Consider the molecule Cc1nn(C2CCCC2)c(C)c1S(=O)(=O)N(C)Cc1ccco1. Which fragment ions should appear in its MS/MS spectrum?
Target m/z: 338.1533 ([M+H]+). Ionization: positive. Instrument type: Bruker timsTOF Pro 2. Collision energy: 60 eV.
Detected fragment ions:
over 30% at m/z 81.0340 [C5H5O+] 96.0688 [C5H8N2+] 159.0232.
5 to 30% at m/z 95.0609 [C5H7N2+] 97.0763 [C5H9N2+] 110.0602 [C6H8NO+] 111.0557 141.0122 [C5H5N2OS+] 188.0494 190.0652.
up to 5% at m/z 84.0817 [C5H10N+].
